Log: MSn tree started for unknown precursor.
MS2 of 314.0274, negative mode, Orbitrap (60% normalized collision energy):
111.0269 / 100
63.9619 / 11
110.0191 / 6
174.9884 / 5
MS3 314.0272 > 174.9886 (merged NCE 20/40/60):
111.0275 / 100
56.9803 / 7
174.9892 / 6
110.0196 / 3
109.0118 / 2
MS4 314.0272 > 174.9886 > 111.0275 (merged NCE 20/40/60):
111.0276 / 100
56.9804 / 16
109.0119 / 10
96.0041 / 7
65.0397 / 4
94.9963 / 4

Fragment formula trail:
C11H12N3O4S2- -(C5H5N3O2)-> C6H7O2S2- -(O2S)-> C6H7S-
Q: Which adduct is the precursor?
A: [M-H]-
Q: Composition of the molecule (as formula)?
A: C11H13N3O4S2
Q: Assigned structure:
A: Cc1cc(S(=O)(=O)Nc2cnn(CC(=O)O)c2)c(C)s1
